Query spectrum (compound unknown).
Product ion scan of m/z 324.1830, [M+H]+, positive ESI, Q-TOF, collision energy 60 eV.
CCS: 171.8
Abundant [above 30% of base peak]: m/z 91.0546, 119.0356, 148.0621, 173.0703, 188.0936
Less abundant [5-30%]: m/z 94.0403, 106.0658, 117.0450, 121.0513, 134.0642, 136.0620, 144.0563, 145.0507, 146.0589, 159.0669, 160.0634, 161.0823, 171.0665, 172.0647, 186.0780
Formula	C18H21N5O
Smiles	c1ccc(CCCOC2CCN(c3ncnc4nc[nH]c34)C2)cc1
